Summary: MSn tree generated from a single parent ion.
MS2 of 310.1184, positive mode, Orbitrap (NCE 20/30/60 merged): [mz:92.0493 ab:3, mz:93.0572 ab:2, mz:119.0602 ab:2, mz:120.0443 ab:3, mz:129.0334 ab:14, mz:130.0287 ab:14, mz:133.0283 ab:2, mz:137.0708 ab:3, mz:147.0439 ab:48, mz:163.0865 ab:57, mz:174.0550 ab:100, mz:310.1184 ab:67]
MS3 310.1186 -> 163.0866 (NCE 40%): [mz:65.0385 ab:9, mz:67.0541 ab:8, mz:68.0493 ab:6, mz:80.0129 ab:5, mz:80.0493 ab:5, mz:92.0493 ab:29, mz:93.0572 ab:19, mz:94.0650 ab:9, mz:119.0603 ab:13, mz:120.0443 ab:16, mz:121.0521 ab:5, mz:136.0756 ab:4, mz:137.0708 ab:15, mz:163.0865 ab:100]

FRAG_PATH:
C17H16N3O3+ -(C8H5NO2)-> C9H11N2O+
Question: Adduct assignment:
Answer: [M+H]+
Question: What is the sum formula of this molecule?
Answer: C17H15N3O3
Question: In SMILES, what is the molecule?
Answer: O=C1c2ccccc2C(=O)N1CCn1nc(C2CC2)ccc1=O
